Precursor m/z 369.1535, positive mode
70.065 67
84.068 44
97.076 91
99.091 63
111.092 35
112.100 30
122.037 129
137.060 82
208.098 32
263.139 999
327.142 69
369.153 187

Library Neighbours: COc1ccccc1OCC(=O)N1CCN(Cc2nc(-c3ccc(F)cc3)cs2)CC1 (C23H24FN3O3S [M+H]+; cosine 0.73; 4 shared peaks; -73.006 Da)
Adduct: [M+Na]+
Neutral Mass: 346.1641
Formula: C17H22N4O4
Fragments: 327.142 C15H20N4NaO3+; 263.139 C14H19N2O3+; 137.060 C8H9O2+; 122.037 C5H4N3O+; 99.091 C5H11N2+; 97.076 C5H9N2+; 84.068 C4H8N2+; 70.065 C4H8N+
Smiles: COc1ccccc1OCC(=O)N1CCN(Cc2noc(C)n2)CC1
Instrument: Bruker timsTOF Pro 2
Collision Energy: 20/40/60 eV combined
Ccs: 187.1
